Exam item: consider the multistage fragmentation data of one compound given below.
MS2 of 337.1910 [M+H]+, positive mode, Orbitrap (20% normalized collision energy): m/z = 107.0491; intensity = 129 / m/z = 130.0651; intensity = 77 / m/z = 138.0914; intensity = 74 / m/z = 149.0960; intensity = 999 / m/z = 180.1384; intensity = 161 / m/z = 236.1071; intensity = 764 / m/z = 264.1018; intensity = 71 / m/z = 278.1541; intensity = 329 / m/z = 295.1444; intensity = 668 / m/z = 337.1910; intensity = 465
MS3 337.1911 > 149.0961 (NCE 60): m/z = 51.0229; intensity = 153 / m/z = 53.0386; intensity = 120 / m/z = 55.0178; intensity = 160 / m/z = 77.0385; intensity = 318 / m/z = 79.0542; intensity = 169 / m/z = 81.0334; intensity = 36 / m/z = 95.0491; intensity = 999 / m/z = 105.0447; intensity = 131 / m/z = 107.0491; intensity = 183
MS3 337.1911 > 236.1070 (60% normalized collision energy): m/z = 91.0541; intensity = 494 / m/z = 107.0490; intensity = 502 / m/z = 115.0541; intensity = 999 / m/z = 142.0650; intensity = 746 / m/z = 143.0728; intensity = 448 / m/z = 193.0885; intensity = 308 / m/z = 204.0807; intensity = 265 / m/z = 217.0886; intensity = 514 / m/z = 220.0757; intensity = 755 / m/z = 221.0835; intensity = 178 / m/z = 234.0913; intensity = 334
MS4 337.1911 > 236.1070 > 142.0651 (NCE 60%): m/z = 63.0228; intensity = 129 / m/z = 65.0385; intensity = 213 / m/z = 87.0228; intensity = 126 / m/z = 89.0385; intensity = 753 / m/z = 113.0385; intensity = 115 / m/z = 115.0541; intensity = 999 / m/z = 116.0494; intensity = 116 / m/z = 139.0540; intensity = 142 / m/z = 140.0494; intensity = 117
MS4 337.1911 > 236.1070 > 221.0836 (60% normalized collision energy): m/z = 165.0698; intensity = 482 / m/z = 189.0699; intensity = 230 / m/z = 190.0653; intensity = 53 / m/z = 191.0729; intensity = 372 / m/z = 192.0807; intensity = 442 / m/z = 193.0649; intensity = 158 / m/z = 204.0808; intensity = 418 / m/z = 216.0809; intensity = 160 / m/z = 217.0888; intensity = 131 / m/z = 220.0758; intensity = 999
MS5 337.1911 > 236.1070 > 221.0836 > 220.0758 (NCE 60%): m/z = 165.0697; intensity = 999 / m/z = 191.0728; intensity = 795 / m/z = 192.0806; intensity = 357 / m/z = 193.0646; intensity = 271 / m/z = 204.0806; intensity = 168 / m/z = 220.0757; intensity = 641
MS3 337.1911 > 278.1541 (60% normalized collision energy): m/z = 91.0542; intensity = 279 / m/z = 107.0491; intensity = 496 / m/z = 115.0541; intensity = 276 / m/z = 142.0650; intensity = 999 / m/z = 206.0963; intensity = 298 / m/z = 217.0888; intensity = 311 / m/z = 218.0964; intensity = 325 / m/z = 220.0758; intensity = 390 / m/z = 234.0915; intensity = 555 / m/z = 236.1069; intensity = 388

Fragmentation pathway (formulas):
C21H25N2O2+ -(C11H12N2O)-> C10H13O+
C21H25N2O2+ -(C2H5NO)-> C19H20NO+
formula: C21H24N2O2
smiles: CC(C)Oc1cccc(CN(C)C(=O)Cc2c[nH]c3ccccc23)c1
